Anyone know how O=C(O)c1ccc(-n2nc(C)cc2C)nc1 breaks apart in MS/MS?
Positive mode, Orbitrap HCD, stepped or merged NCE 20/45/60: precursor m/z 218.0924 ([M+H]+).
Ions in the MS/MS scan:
Major (30-100%): 218.0923
Moderate (5-30%): 51.0229 / 78.0338 / 149.0710 / 174.0552
Minor (0-5%): 131.0605 / 175.0629
